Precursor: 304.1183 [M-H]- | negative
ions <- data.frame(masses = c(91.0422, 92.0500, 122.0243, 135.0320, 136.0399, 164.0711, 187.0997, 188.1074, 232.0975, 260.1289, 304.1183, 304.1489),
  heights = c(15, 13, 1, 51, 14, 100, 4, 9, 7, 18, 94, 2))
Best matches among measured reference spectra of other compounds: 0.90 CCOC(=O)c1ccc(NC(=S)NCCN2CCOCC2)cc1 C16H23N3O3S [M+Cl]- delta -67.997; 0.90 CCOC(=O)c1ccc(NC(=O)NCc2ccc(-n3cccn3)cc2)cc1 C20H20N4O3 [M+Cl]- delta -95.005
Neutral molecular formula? C16H19NO5
NEUTRAL_LOSSES: CO2 (carbon dioxide) to 260.1289
Which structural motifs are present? carboxylic acid; ester; amide; benzene ring
Canonical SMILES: CCOC(=O)c1ccc(NC(=O)C2CCC(C(=O)O)C2)cc1
Instrument: Orbitrap ID-X
Energy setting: NCE 20/45/60 merged
